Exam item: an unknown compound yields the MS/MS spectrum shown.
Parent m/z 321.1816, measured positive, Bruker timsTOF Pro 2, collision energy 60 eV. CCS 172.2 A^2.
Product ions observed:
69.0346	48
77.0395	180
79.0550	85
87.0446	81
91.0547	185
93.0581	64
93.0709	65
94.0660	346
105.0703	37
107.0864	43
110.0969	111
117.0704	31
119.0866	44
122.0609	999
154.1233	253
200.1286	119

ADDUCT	[M+H]+
FORMULA	C17H24N2O4
GROUPS	carboxylic acid; amide; piperidine
SMILES	Cc1cc(C)c(C(=O)N2CCC(C3CCC(C(=O)O)O3)CC2)[nH]1
NAME	(2R,5S)-5-[1-(3,5-dimethyl-1H-pyrrole-2-carbonyl)piperidin-4-yl]oxolane-2-carboxylic acid
